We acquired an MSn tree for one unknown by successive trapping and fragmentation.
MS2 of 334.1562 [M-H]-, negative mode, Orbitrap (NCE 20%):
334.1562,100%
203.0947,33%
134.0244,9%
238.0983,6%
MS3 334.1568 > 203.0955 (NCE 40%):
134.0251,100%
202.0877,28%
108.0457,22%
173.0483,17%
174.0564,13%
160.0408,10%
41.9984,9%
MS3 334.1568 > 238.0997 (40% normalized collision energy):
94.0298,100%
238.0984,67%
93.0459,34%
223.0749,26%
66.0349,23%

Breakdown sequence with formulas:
C20H20N3O2- -(C8H7N2)-> C12H13NO2-
C20H20N3O2- -(C6H8O)-> C14H12N3O-
Give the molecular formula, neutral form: C20H21N3O2. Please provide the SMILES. O=C(Nc1cccc(OCc2cn3ccccc3n2)c1)C1CCCC1.
